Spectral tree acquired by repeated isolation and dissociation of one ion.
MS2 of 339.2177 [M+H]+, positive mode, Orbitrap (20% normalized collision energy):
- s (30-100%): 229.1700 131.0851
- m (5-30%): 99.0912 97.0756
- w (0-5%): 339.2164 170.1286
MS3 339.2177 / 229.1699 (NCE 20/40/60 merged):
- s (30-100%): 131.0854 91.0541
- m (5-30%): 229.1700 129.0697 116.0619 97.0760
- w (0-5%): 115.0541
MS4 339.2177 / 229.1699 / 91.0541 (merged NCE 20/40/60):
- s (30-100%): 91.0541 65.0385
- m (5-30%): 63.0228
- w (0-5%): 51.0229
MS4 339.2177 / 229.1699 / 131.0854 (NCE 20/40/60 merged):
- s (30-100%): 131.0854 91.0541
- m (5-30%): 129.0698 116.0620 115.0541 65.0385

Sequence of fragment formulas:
C20H27N4O+, minus C5H6N2O gives C15H21N2+, minus C8H14N2 gives C7H7+
C20H27N4O+, minus C5H6N2O gives C15H21N2+, minus C5H10N2 gives C10H11+
- What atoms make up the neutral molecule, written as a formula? C20H26N4O
- Which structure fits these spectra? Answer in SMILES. CC(=Cc1ccccc1)CN1CCN(C)C(c2nc(C3CC3)no2)C1
